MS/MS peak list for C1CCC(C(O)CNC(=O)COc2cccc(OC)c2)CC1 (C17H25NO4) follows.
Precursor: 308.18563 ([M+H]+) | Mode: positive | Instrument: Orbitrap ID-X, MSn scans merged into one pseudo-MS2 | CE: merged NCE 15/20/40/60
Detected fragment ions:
67.05404 | 481 C5H7+
109.10113 | 274 C8H13+
125.05955 | 292 C7H9O2+
137.05969 | 411 C8H9O2+
182.08126 | 403 C9H12NO3+
194.08119 | 229 C10H12NO3+
290.17510 | 999 C17H24NO3+
308.18580 | 221 C17H26NO4+
